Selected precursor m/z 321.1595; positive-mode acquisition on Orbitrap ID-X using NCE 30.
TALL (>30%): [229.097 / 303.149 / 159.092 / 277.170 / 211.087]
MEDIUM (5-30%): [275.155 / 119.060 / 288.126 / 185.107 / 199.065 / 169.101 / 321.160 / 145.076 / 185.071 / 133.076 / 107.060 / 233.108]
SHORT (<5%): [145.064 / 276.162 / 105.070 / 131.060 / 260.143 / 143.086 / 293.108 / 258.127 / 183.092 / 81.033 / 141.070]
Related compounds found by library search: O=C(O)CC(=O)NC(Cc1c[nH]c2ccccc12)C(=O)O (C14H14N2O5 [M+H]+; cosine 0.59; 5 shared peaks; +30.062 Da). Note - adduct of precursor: [M+H]+. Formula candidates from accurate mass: C10H18F2N8O2 (+0.5 ppm), C20H20N2O2 (-0.8 ppm), C15H21ClN6 (+1.9 ppm), C14H26Cl2N4 (-3.8 ppm), C9H22F2N4O6 (+4.6 ppm); 18 CHNOPSFCl formulas within 5 ppm. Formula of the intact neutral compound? C20H20N2O2. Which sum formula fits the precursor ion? C20H21N2O2+. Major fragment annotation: 303.149 C20H19N2O+, 288.126 C19H16N2O+, 277.170 C19H21N2+, 275.155 C19H19N2+, 229.097 C13H13N2O2+, 211.087 C13H11N2O+, 159.092 C10H11N2+, 119.060 C7H7N2+. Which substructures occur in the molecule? lactone, aniline nitrogen, benzene ring. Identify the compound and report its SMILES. Cc1ccc(C2Nc3ccccc3NC3=C2C(=O)OC(C)C3)cc1.
